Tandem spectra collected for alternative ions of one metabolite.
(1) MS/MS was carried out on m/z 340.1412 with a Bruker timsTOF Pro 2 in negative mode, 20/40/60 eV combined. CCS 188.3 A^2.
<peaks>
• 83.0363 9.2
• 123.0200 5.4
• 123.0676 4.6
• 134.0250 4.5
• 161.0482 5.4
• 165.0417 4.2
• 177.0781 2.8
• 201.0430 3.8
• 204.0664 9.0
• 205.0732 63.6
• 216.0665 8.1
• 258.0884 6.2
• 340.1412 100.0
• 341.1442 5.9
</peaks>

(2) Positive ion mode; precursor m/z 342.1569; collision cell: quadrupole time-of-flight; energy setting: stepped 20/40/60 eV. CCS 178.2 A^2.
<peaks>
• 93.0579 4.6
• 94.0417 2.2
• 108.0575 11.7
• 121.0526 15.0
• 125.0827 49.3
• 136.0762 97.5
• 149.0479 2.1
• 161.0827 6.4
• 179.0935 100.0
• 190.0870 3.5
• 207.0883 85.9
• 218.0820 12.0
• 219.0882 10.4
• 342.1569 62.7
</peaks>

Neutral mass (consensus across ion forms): 341.1485 from 340.1412 as [M-H]-, 341.1496 from 342.1569 as [M+H]+
{"formula": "C17H19N5O3", "fragments": "from the [M+H]+ precursor, 207.0883 C9H11N4O2+; 179.0935 C8H11N4O+; 136.0762 C8H10NO+; 125.0827 C5H9N4+; 121.0526 C5H5N4+", "smiles": "C1C(C(=O)Nc2nncn2C2CC2)CC(=O)N1c1ccc(OC)cc1"}
